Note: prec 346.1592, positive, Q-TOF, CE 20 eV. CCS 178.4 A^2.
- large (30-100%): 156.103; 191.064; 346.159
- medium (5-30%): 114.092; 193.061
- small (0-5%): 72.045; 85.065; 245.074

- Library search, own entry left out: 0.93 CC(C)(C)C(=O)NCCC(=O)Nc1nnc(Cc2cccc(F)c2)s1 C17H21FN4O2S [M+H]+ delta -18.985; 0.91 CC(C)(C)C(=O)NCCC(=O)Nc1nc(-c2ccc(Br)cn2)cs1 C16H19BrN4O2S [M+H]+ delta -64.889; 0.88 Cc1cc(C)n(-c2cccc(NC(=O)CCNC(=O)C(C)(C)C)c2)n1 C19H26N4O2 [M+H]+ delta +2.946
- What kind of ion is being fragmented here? [M+H]+
- Molecular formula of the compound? C18H23N3O2S
- Any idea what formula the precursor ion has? C18H24N3O2S+
- Number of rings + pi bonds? 9
- Proposed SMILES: Cc1csc(-c2cccc(NC(=O)CCNC(=O)C(C)(C)C)c2)n1
- What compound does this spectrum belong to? 2,2-dimethyl-N-(2-{[3-(4-methyl-1,3-thiazol-2-yl)phenyl]carbamoyl}ethyl)propanamide
